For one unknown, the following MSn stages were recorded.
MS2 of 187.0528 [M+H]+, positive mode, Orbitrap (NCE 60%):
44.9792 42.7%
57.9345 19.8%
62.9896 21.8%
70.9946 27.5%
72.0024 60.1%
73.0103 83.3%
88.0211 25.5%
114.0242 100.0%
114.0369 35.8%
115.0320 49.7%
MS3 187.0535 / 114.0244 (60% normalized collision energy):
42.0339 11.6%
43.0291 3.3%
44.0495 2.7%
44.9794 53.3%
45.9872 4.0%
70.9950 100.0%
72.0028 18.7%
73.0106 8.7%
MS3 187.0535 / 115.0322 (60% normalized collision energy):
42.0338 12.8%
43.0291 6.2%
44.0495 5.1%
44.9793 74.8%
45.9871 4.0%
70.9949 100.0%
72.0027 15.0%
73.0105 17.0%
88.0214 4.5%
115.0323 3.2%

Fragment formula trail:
C7H11N2O2S+, minus C3H5O2 gives C4H6N2S+
C7H11N2O2S+, minus C3H4O2 gives C4H7N2S+
{"formula": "C7H10N2O2S", "smiles": "Cc1csc(NC(C)C(=O)O)n1"}
